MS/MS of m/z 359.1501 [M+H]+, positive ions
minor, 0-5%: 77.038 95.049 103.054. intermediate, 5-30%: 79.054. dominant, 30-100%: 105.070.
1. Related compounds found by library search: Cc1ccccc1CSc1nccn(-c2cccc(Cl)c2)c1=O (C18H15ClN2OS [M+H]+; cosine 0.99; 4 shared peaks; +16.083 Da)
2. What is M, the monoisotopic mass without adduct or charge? 358.1430
3. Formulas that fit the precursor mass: C13H28ClFN4S2 (+0.1 ppm), C21H18N4O2 (-0.4 ppm), C16H19ClN8 (+2.0 ppm), C11H24F2N6OS2 (+2.0 ppm), C11H27N4O5PS (-3.2 ppm); 39 CHNOPSFCl formulas within 5 ppm
4. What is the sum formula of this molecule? C21H18N4O2
5. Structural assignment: Cc1ccccc1Cn1ccc(NC(=O)c2cc(-c3ccccc3)on2)n1
6. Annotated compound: N-[1-(2-methylbenzyl)-1H-pyrazol-3-yl]-5-phenyl-3-isoxazolecarboxamide
7. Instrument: Orbitrap ID-X
8. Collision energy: 60% (normalized)
